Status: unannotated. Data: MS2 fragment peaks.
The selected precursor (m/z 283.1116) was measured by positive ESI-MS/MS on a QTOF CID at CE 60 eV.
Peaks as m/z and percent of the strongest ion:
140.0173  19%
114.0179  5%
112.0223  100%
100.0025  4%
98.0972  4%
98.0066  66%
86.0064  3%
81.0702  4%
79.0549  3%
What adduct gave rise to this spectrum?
[M+H]+
What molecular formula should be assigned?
C13H18N2O3S
Contained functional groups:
carboxylic acid, amide, thiazole
Write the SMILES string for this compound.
O=C(CCc1nccs1)NC1(C(=O)O)CCCCC1
Name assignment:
1-[3-(1,3-thiazol-2-yl)propanamido]cyclohexane-1-carboxylic acid
